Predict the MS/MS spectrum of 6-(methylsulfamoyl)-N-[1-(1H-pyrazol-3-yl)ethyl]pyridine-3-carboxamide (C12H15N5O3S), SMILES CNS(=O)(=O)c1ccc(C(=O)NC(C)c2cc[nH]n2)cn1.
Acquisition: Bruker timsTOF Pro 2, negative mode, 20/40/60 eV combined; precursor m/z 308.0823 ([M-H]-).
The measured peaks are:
Big peaks, > 30 %: 214.0294 [C7H8N3O3S-]
Mid-size peaks, 5–30 %: 308.0822 [C12H14N5O3S-],171.0231 [C6H7N2O2S-],107.0616,150.0668,93.9965 [CH4NO2S-]
Small peaks, ≤ 5 %: 93.0452 [C5H5N2-],244.1202
